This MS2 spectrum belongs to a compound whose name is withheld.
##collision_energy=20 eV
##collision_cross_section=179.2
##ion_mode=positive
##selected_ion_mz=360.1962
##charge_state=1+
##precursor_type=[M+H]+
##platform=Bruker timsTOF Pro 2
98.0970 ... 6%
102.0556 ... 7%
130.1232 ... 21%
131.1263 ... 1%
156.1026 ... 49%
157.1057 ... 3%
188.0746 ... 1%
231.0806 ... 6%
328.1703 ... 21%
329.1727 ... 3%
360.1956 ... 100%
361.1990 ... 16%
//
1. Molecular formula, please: C16H29N3O4S
2. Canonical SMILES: COC1CCCN(C(=O)NC2CCCN(S(=O)(=O)C3CC3)C2)CC1
3. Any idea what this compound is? N-[(3R)-1-(cyclopropanesulfonyl)piperidin-3-yl]-4-methoxyazepane-1-carboxamide
